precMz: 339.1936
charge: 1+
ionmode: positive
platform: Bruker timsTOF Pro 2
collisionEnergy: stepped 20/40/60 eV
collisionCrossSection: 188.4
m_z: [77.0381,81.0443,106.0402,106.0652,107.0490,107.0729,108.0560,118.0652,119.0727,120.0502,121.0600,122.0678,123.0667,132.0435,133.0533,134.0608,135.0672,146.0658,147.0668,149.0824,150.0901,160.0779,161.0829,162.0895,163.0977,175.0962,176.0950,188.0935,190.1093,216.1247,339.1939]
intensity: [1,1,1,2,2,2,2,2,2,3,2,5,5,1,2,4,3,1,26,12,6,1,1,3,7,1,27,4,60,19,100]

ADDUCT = [M+H]+
FORMULA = C18H22N6O
SMILES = c1ccc(N2CCN(c3nc(C)nc4c3cnn4C)CC2)cc1OC
